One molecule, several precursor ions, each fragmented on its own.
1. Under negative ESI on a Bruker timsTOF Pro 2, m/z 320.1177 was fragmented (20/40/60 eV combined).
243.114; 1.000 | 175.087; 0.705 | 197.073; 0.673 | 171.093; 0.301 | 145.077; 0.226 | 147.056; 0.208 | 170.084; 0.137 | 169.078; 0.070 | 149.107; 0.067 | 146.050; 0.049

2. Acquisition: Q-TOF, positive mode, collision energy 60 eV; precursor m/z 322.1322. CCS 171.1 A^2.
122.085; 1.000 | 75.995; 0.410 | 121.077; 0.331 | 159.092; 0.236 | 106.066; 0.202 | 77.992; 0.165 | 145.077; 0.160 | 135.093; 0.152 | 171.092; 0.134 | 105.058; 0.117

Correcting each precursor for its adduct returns 321.1250 from 320.1177 as [M-H]-, 321.1249 from 322.1322 as [M+H]+.
What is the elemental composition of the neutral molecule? C16H20ClN3O2. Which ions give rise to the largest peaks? from the [M+H]+ precursor, 159.092 C10H11N2+, 145.077 C9H9N2+, 122.085 C7H10N2+, 106.066 C7H8N+, 75.995 C2H3ClN+. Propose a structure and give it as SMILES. CCNc1cc(C)ccc1NC(=O)CCc1c(C)noc1Cl. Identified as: 3-(5-chloro-3-methyl-1,2-oxazol-4-yl)-N-[2-(ethylamino)-4-methylphenyl]propanamide.
